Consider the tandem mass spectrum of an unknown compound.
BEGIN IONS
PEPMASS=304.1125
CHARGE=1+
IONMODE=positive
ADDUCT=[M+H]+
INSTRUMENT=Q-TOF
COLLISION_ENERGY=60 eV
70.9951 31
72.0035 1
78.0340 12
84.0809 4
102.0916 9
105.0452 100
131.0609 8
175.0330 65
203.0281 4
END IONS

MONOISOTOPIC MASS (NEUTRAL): 303.1041. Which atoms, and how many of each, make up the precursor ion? C15H18N3O2S+. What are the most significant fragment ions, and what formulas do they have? 175.0330 C9H7N2S+, 102.0916 C5H12NO+, 78.0340 C5H4N+. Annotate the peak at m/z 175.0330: C9H7N2S+. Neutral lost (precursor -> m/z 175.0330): C6H11NO2. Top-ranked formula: C15H17N3O2S. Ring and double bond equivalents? 9. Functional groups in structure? amide; pyridine; morpholine; thiazole. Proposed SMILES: CC1CN(C(=O)Cc2csc(-c3ccccn3)n2)CCO1.
